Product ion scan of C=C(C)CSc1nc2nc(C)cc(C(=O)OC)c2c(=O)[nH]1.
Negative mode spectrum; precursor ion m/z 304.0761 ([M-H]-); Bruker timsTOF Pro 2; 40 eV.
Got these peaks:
TALL [over 30%]	186.031 [C9H4N3O2-], 163.021, 221.026, 249.022 [C10H7N3O3S-]
MEDIUM [5 to 30%]	220.018 [C9H6N3O2S-], 190.008 [C8H4N3OS-], 177.036, 162.043, 272.048 [C13H10N3O2S-], 176.028 [C8H6N3S-], 211.074, 174.030 [C8H4N3O2-]
